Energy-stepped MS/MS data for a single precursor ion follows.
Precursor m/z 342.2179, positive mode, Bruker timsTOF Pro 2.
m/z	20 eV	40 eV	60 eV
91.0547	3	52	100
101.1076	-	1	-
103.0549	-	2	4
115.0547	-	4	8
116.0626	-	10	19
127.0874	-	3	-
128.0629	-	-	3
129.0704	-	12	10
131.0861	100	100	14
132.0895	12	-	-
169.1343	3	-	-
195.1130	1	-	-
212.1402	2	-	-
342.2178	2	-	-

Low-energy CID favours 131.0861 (C10H11+), whereas high-energy CID favours 91.0547 (C7H7+).
1. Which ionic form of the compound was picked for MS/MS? [M+H]+
2. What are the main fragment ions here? 131.0861 C10H11+; 129.0704 C10H9+; 116.0626 C9H8+; 91.0547 C7H7+
3. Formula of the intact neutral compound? C20H27N3O2
4. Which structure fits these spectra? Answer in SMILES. O=C(NC(c1ccccc1)C1CC1)N1CCCN(C(=O)C2CC2)CC1
